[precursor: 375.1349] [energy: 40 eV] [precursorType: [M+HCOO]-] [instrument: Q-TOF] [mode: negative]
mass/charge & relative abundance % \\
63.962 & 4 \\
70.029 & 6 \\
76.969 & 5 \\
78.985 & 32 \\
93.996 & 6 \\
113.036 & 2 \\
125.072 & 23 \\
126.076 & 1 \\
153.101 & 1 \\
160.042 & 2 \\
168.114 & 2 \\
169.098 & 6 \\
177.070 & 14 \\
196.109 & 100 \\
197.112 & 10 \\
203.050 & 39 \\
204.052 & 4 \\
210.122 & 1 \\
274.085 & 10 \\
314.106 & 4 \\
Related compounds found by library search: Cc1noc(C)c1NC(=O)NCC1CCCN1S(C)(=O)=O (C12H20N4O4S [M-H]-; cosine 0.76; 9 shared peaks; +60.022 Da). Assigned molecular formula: C13H22N4O4S. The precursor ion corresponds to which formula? C14H23N4O6S-. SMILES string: CCc1noc(C)c1NC(=O)NC1CCCN(S(C)(=O)=O)C1. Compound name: 3-(3-ethyl-5-methyl-1,2-oxazol-4-yl)-1-(1-methanesulfonylpiperidin-3-yl)urea.
